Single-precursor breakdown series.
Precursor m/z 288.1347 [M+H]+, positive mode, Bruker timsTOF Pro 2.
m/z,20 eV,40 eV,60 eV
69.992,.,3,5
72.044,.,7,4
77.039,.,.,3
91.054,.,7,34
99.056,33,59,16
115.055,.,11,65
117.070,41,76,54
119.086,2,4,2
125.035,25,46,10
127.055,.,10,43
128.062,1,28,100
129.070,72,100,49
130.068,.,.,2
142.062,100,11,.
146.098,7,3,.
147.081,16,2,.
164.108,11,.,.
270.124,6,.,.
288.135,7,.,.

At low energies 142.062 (C5H8N3O2+) dominates the spectrum; 128.062 (C10H8+) does so at high energies.
Formula: C15H17N3O3
Smiles: c1(C)cc(NC(=O)NC2(CO)Cc3ccccc3C2)no1
